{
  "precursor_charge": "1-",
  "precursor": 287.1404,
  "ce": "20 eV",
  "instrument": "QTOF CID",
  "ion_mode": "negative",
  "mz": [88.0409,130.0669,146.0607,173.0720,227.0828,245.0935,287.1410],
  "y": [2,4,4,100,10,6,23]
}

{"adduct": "[M-H]-", "neutral_mass": "288.1474", "precursor_ion": "C16H19N2O3-", "fragments": "245.0935 C13H13N2O3-, 227.0828 C13H11N2O2-, 173.0720 C10H9N2O-, 130.0669 C9H8N-", "neutral_losses": "C3H6 (propene) to 245.0935", "formula": "C16H20N2O3", "rdbe": "8", "groups": "ester; amide; benzene ring; indole", "smiles": "O=C(Cc1c[nH]c2ccccc12)NCCC(=O)OC(C)C"}
